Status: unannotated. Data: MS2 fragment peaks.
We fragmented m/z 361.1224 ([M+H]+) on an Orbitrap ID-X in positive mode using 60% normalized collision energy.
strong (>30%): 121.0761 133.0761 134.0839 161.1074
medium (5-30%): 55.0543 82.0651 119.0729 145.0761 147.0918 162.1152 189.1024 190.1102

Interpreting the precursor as [M+H]+ gives M = 361.1224 - 1.0073, i.e. 360.1151 Da.
Exam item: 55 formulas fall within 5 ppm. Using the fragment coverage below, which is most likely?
C11H20N8O2S2 +0.2 ppm, 100%
C18H20N2O4S +2.1 ppm, 100%
C21H17ClN4 +2.6 ppm, 100%
Both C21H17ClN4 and C18H20N2O4S rationalize the MS/MS pattern to the same extent, and the correct formula is C18H20N2O4S (+2.1 ppm, RDBE 10).
Peak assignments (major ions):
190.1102 C11H14N2O+, loss of C7H7O3S
189.1024 C11H13N2O+, loss of C7H8O3S
162.1152 C10H14N2+, loss of C8H7O4S
161.1074 C10H13N2+, loss of C8H8O4S
147.0918 C9H11N2+, loss of C9H10O4S
134.0839 C8H10N2+, loss of C10H11O4S
133.0761 C8H9N2+, loss of C10H12O4S
121.0761 C7H9N2+, loss of C11H12O4S
82.0651 C5H8N+, loss of C13H13NO4S
Structural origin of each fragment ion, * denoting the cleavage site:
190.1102 *Nc1cccc(N2CCCCC2=O)c1
189.1024 *Nc1cccc(N2CCCCC2=O)c1
We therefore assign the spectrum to COc1ccc(S(=O)(=O)Nc2cccc(N3CCCCC3=O)c2)cc1, a compound of formula C18H20N2O4S.
